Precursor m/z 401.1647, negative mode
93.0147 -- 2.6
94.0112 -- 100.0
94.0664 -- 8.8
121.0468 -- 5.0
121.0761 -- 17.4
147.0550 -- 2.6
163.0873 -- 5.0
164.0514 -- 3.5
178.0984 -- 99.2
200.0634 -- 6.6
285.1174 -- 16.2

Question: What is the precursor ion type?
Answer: [M+HCOO]-
Question: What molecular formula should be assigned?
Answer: C16H22F2N4O3
Question: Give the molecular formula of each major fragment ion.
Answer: 178.0984 C9H12N3O-, 121.0761 C7H9N2-, 94.0112 C2H2F2NO-
Question: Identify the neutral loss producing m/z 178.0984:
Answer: C8H11F2NO4
Question: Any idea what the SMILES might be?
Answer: n1(C)cc(C2CN(C(=O)C(F)(F)C3(O)CCC3)CC2C(=O)NC)cn1
Question: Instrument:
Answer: Bruker timsTOF Pro 2
Question: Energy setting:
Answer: 40 eV
Question: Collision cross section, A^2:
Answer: 188.7
